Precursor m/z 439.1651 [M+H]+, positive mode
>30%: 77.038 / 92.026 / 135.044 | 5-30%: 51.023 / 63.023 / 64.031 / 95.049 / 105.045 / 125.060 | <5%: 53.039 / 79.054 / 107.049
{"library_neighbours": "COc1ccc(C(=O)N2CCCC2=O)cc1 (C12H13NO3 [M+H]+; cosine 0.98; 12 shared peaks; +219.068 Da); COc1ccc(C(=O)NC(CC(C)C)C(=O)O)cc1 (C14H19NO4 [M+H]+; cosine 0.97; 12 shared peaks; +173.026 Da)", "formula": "C27H22N2O4", "fragments": "135.044 C8H7O2+; 92.026 C6H4O+; 77.038 C6H5+", "rdbe": "18", "smiles": "COc1ccc(C(=O)NN2C(=O)C3C4c5ccccc5C(C)(c5ccccc54)C3C2=O)cc1", "instrument": "Orbitrap ID-X, MSn scans merged into one pseudo-MS2", "collision_energy": "NCE 15/20/40/60 merged"}
